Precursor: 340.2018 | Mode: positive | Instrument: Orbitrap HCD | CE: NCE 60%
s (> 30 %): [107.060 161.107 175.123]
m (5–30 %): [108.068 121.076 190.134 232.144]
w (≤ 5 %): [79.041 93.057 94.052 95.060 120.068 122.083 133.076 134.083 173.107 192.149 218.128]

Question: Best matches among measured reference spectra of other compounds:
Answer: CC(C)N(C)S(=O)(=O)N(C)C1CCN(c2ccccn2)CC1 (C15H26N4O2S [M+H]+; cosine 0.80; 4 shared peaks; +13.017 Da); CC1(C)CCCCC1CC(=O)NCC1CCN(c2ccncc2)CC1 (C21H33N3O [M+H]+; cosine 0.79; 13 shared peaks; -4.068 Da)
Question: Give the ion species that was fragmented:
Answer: [M+H]+
Question: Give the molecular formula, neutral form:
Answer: C20H25N3O2
Question: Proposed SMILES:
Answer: Cc1ccccc1OCC(=O)NCC1CCN(c2ccncc2)CC1
